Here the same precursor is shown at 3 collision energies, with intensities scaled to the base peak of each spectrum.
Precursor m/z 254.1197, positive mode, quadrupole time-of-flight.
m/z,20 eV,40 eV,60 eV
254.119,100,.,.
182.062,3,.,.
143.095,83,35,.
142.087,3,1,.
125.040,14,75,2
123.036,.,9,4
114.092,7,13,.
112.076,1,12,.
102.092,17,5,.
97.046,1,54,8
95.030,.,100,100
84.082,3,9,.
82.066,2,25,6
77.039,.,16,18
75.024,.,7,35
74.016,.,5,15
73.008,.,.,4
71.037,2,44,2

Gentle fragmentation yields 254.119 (C13H17FNO3+) as the main ion, while stronger fragmentation makes 95.030 (C6H4F+) the main ion.
- Precursor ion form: [M+H]+
- Assign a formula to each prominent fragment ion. 143.095 C7H13NO2+; 125.040 C7H6FO+; 114.092 C6H12NO+; 112.076 C6H10NO+; 102.092 C5H12NO+; 97.046 C6H6F+; 95.030 C6H4F+; 82.066 C5H8N+
- What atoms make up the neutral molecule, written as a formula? C13H16FNO3
- Report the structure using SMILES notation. N1(C(=O)COc2ccc(F)cc2)CC(C)(CO)C1
